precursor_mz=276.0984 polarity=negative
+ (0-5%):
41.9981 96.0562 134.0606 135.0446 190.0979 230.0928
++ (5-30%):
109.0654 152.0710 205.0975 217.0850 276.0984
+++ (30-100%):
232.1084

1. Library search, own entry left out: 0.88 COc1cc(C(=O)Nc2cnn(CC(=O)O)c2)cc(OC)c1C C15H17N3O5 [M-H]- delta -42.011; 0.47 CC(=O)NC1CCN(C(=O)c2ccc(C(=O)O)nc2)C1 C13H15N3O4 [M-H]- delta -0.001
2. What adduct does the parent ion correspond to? [M-H]-
3. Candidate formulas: C8H16ClN7O2 (+1.0 ppm), C13H15N3O4 (-2.1 ppm), C14H16FN3S (+2.8 ppm); 10 CHNOPSFCl formulas within 5 ppm
4. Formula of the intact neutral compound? C13H15N3O4
5. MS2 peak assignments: 232.1084 C12H14N3O2-; 217.0850 C11H11N3O2-; 109.0654 C7H9O-
6. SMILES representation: Cc1oc(C)c(C(=O)Nc2cnn(CC(=O)O)c2)c1C
7. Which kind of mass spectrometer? Orbitrap ID-X
8. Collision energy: NCE 20%
